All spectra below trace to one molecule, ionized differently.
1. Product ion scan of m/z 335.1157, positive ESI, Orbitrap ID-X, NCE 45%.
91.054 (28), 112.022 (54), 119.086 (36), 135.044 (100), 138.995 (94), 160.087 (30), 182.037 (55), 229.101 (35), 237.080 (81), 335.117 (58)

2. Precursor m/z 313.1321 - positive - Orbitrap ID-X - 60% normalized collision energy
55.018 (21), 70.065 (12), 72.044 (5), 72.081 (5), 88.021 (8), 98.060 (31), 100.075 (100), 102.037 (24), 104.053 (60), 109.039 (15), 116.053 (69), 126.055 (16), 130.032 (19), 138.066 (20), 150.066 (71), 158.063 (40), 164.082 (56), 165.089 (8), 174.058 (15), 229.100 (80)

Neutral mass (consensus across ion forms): 312.1265 from 335.1157 as [M+Na]+, 312.1248 from 313.1321 as [M+H]+
Formula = C13H20N4O3S
Fragments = from the [M+H]+ precursor, 229.100 C10H17N2O2S+; 150.066 C7H8N3O+; 116.053 C5H10NS+; 104.053 C4H10NS+; 100.075 C5H10NO+
Smiles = Cc1nnc(CN2CCOC(C(=O)N3CCSCC3)C2)o1
